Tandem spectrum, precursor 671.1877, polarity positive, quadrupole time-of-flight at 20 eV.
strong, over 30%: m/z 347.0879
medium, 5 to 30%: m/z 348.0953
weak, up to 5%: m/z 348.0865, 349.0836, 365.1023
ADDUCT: [2M+Na]+
FORMULA: C14H17ClN4O3
